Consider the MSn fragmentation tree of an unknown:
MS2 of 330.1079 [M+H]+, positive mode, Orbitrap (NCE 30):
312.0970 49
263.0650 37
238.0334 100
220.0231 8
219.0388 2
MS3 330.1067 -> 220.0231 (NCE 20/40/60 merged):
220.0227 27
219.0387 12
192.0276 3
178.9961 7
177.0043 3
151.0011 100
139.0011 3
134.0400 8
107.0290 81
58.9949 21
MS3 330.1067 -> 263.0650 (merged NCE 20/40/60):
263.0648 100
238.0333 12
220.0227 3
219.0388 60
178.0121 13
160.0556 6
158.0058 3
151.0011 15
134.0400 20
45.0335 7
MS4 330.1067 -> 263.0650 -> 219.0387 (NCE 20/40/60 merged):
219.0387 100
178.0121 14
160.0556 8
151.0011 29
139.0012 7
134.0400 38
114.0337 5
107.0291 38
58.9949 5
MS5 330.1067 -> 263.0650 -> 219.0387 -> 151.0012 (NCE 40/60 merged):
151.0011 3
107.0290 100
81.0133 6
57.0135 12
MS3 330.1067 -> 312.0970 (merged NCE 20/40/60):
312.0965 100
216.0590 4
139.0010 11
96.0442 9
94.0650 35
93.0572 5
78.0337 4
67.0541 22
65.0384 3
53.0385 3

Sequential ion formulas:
C17H17FN3OS+ -(C6H10N2)-> C11H7FNOS+
C17H17FN3OS+ -(C4H5N)-> C13H12FN2OS+ -(C2H4O)-> C11H8FN2S+
C17H17FN3OS+ -(H2O)-> C17H15FN3S+
FORMULA	C17H16FN3OS
SMILES	Cc1nc(C(=O)NCCn2cccc2)c(-c2ccc(F)cc2)s1
